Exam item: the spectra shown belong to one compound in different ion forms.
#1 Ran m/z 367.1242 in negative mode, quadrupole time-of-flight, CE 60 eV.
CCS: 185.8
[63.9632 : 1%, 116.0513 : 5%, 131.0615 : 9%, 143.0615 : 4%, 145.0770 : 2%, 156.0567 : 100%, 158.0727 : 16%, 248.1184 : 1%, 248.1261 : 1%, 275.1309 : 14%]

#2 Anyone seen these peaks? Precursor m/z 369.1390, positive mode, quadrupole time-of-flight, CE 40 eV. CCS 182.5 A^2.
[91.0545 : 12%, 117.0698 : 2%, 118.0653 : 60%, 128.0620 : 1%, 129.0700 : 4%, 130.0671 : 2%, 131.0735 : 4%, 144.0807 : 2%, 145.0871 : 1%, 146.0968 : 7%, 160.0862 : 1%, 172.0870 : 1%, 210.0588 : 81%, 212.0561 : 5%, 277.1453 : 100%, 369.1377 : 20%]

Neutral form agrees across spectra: 368.1315 from 367.1242 as [M-H]-; 368.1317 from 369.1390 as [M+H]+.
formula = C19H20N4O2S
fragments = from the [M+H]+ precursor, 277.1453 C17H17N4+; 210.0588 C10H12NO2S+; 146.0968 C10H12N+; 118.0653 C8H8N+; 91.0545 C7H7+
smiles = c1cc(C)cc2c(NCc3cccc(N4CCCS4(=O)=O)c3)ncnc12
name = 2-(3-{[(6-methylquinazolin-4-yl)amino]methyl}phenyl)-1lambda6,2-thiazolidine-1,1-dione
